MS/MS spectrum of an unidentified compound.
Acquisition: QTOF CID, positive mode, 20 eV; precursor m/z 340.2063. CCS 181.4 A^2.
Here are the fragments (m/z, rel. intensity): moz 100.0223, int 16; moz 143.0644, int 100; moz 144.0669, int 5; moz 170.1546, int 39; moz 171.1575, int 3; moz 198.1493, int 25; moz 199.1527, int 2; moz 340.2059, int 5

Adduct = [M+H]+
Formula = C17H29N3O2S
Smiles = CC(C)CC(NC(=O)C(C)(C)C)C(=O)N(C)CCc1nccs1
